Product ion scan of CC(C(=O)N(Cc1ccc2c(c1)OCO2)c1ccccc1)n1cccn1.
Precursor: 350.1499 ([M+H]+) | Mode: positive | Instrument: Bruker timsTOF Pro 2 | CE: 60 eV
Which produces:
135.0447 100
77.0396 24
105.0342 13
79.0554 7
Collision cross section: 182.1
